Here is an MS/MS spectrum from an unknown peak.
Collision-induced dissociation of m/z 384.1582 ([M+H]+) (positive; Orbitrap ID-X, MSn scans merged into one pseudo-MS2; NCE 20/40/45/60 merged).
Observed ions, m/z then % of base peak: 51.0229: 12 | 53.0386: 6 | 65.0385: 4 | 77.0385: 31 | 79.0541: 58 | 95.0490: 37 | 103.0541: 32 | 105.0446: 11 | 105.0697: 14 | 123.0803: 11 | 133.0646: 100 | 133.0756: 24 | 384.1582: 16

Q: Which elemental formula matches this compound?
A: C20H22ClN5O
Q: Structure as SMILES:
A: Clc1ccc2nnc(N3CCCN(C(=O)c4ccc(CC)cc4)CC3)n2c1
Q: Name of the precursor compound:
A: 1-{6-CHLORO-[1,2,4]TRIAZOLO[4,3-A]PYRIDIN-3-YL}-4-(4-ETHYLBENZOYL)-1,4-DIAZEPANE
